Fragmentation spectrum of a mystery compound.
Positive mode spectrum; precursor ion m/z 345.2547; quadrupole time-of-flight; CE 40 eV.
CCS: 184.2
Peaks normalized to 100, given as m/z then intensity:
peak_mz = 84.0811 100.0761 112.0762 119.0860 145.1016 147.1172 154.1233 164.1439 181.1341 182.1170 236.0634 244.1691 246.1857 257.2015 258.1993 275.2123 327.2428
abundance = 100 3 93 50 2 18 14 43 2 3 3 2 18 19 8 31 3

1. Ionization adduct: [M+H]+
2. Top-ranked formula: C21H32N2O2
3. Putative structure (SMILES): Cc1ccc(CCCNC(=O)C2CCCN(C(=O)C(C)C)C2)c(C)c1
